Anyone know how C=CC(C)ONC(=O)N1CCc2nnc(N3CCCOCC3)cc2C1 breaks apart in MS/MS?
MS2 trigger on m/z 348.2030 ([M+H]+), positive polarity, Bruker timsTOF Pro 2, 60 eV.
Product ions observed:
ProductMz, rel_int
107.0608, 7
132.0559, 5
133.0662, 9
134.0718, 15
146.0718, 4
148.0823, 8
160.0798, 9
161.0825, 35
162.0921, 6
173.0830, 6
174.0909, 22
175.0982, 35
187.0980, 5
188.1061, 16
189.1137, 26
205.1088, 12
207.1363, 6
232.1322, 7
233.1400, 100
Collision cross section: 189.2
